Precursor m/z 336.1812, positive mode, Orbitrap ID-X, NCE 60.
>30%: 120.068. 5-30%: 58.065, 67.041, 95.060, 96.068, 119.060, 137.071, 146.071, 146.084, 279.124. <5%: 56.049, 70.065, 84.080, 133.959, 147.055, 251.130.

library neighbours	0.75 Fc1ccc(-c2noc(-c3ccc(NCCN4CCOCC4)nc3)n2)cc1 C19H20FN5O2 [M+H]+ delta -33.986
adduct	[M+H]+
neutral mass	335.1746
formula	C19H21N5O
fragments	279.124 C16H15N4O+; 147.055 C8H7N2O+; 146.084 C9H10N2+; 146.071 C8H8N3+; 120.068 C7H8N2+; 119.060 C7H7N2+; 67.041 C4H5N+; 58.065 C3H8N+
smiles	Cc1cccc(-c2noc(-c3ccc(N4CCN(C)CC4)nc3)n2)c1
name	1-METHYL-4-{5-[3-(3-METHYLPHENYL)-1,2,4-OXADIAZOL-5-YL]PYRIDIN-2-YL}PIPERAZINE
